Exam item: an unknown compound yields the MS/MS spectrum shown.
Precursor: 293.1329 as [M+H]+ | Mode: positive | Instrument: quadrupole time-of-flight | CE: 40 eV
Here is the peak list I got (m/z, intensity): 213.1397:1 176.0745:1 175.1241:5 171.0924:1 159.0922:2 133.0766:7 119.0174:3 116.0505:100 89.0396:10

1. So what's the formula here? C15H20N2O2S
2. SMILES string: CCCN(Cc1ccccc1C#N)C1CCS(=O)(=O)C1
